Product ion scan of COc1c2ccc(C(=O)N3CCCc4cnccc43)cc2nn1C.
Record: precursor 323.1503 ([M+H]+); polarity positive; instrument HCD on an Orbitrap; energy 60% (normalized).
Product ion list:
mz=174.042 intensity=1.00 assignment=C9H6N2O2+
mz=146.047 intensity=0.84 assignment=C8H6N2O+
mz=189.066 intensity=0.70 assignment=C10H9N2O2+
mz=179.081 intensity=0.50
mz=120.044 intensity=0.35
mz=161.071 intensity=0.31 assignment=C9H9N2O+
mz=104.049 intensity=0.18 assignment=C7H6N+
